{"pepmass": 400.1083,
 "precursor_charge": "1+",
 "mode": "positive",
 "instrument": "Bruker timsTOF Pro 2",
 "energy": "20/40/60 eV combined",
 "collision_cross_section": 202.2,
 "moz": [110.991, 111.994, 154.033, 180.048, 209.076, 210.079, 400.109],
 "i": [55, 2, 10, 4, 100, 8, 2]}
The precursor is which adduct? [M+H]+. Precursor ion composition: C18H18N5O4S+. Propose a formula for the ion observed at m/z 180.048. C9H10NOS+. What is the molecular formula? C18H17N5O4S. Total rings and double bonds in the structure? 13. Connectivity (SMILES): O=C(c1cccs1)N1CCN(Cc2nnc(-c3ccc([N+](=O)[O-])cc3)o2)CC1.
